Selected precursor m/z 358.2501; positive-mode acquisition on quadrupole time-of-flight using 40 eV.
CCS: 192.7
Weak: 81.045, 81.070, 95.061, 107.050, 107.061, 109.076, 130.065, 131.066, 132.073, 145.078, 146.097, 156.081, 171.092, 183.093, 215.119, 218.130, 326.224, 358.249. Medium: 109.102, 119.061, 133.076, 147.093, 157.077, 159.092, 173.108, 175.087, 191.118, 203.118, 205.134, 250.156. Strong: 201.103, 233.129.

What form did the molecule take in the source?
[M+H]+
Monoisotopic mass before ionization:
357.2416
Which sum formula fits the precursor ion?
C21H32N3O2+
Single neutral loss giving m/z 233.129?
C8H15N
Which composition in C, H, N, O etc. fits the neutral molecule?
C21H31N3O2
Please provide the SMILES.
COCCn1nccc1C12CCC(C1)C2C(=O)NCCC1=CCCCC1
